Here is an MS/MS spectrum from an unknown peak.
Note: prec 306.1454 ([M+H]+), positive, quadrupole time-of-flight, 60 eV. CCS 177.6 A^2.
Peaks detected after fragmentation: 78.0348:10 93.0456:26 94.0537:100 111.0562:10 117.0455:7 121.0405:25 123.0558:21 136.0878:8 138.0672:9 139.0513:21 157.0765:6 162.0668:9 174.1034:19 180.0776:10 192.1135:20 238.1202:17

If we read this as [M+H]+, the neutral should be 306.1454 - 1.0073 = 305.1381 Da.
Mass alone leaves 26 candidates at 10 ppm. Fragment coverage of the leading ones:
C15H19N3O4 +1.9 ppm, 100%
C9H20N7O3P +5.2 ppm, 95%
C13H16FN7O -6.3 ppm, 88%
Consensus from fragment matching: C15H19N3O4 (+1.9 ppm error, RDBE 8).
Given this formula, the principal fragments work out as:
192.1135 C10H14N3O+, loss of C5H6O3
123.0558 C6H7N2O+, loss of C9H13NO3
121.0405 C6H5N2O+, loss of C9H15NO3
94.0537 C5H6N2+, loss of C10H14NO4
93.0456 C5H5N2+, loss of C10H15NO4
Product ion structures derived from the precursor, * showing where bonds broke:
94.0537 *Nc1cc(*)ccn1
93.0456 *Nc1cc(*)ccn1
Formula C15H19N3O4 - structure c1cc(C(=O)N2CC(O)CC2CO)cc(NC(=O)C2CC2)n1.
